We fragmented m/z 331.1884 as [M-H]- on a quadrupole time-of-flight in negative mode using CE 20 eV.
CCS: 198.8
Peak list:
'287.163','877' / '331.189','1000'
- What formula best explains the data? C16H24N6O2
- What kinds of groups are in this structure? amide, imidazole, pyrazole
- Which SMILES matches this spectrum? CC1Cc2c(C(=O)NCc3cnc(N(C)C)n3C)n[nH]c2C(C)O1
